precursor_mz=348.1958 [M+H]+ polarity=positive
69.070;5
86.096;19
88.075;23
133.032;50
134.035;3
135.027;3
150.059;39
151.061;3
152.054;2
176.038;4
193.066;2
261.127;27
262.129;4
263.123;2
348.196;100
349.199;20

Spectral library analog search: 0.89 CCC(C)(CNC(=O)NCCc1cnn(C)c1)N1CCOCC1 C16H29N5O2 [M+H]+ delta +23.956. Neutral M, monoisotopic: 347.1879. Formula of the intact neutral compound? C15H29N3O4S. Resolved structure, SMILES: CCC(C)(CNC(=O)NCC1CCS(=O)(=O)C1)N1CCOCC1. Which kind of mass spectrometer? Bruker timsTOF Pro 2. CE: stepped 20/40/60 eV. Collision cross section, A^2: 175.6.
